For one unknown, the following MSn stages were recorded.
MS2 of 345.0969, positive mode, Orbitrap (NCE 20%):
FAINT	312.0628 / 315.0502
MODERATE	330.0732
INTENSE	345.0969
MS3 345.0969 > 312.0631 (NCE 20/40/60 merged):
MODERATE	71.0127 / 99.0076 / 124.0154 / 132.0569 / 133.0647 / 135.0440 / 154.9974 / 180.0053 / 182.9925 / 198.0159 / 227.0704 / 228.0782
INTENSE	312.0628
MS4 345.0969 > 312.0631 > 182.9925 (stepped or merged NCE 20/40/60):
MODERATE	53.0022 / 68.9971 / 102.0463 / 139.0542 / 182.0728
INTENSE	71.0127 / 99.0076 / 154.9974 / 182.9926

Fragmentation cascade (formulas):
C18H17O7+ -(CH5O)-> C17H12O6+
1. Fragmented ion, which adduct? [M+H]+
2. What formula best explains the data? C18H16O7
3. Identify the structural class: Phenylpropanoids and polyketides > Flavonoids > O-methylated flavonoids
4. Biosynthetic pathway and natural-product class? Shikimates and Phenylpropanoids > Flavonoids
5. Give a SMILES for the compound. COc1ccc(-c2cc(=O)c3c(O)c(OC)c(O)c(OC)c3o2)cc1
6. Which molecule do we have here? Nevadensin
7. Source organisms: Mentha x piperita, Limnophila geoffrayi, Ocimum americanum and others
